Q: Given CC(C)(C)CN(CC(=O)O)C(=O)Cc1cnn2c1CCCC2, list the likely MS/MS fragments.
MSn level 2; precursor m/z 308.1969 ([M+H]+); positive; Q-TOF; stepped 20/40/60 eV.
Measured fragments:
- abundant, over 30%: 135.0925 [C8H11N2+], 308.1988 [C16H26N3O3+]
- less abundant, 5 to 30%: 107.0613 [C6H7N2+], 163.0872 [C9H11N2O+], 181.0980
- low abundance, up to 5%: 111.0564, 146.1182 [C7H16NO2+]
CCS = 178.1
